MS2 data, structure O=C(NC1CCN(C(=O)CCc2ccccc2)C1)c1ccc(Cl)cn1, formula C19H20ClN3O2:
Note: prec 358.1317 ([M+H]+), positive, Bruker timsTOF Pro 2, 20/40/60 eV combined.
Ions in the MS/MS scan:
m/z 70.0659 | ab 7; m/z 77.0393 | ab 3; m/z 79.0552 | ab 3; m/z 91.0545 | ab 8; m/z 103.0546 | ab 3; m/z 105.0703 | ab 27; m/z 111.9952 | ab 19; m/z 139.9902 | ab 18; m/z 169.0170 | ab 2; m/z 180.0328 | ab 15; m/z 197.0482 | ab 4; m/z 209.0482 | ab 13; m/z 226.0750 | ab 100; m/z 358.1323 | ab 50
